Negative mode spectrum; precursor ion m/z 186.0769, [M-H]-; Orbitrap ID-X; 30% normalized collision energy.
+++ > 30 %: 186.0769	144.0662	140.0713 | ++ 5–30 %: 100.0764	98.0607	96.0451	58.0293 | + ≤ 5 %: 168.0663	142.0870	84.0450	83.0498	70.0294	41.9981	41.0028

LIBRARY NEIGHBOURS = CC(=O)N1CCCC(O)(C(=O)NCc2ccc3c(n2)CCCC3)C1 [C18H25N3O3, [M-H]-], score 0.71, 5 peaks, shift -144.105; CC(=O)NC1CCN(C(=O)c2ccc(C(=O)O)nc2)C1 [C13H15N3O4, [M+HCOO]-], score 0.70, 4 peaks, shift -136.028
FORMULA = C8H13NO4
SMILES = CC(=O)N1CCCC(O)(C(=O)O)C1
